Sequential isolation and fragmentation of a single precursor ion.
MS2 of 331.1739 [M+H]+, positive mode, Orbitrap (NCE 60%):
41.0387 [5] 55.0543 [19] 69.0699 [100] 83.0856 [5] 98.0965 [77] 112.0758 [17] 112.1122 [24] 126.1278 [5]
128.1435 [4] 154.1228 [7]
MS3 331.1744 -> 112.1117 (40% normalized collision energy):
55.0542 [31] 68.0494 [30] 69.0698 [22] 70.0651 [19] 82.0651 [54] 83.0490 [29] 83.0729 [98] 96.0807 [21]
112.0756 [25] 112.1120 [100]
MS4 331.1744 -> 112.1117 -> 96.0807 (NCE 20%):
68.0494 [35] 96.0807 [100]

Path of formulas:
C15H22F3N4O+ -(C8H8F3N3O)-> C7H14N+ -(CH4)-> C6H10N+
formula	C15H21F3N4O
smiles	CC1CCN(C(=O)NCc2nccc(C(F)(F)F)n2)CC1(C)C
